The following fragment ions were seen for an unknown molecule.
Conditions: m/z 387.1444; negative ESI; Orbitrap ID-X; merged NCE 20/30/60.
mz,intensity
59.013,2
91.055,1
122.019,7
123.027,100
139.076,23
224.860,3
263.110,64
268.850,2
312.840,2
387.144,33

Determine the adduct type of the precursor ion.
[M-H]-
Formula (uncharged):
C22H28O2S2
Which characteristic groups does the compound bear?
carboxylic acid, thioether, benzene ring
Structure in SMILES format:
O=C(O)CCCCC(CCSCc1ccccc1)SCc1ccccc1
